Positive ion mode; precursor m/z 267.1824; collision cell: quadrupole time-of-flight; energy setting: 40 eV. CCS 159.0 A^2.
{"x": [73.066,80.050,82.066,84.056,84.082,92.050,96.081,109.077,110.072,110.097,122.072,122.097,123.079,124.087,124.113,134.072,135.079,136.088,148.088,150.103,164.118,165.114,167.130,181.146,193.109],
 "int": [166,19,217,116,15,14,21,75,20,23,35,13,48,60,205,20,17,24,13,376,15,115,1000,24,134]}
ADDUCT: [M+H]+
FORMULA: C13H22N4O2
SMILES: CCC(OC)C(=O)N1CCC(c2nncn2C)CC1
NAME: 2-methoxy-1-[4-(4-methyl-4H-1,2,4-triazol-3-yl)piperidin-1-yl]butan-1-one
